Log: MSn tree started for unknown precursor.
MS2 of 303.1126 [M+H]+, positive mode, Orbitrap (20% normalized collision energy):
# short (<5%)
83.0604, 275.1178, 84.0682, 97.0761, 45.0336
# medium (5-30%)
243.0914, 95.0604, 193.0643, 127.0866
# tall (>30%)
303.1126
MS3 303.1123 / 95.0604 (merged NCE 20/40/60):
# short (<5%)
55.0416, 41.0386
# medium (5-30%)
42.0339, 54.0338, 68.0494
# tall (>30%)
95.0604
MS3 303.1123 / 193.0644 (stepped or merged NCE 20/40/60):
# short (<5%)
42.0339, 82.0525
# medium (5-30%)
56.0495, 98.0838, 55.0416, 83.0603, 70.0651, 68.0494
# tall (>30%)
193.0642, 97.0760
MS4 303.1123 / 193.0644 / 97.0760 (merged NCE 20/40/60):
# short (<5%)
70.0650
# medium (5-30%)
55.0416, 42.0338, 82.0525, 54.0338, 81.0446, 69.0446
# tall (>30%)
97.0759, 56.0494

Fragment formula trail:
C11H19N4O4S+, minus C6H12N2O4S gives C5H7N2+
C11H19N4O4S+, minus C5H6N2O gives C6H13N2O3S+, minus CH4O3S gives C5H9N2+
Formula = C11H18N4O4S
Smiles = COCC(=O)N1CCN(S(=O)(=O)c2cn(C)cn2)CC1
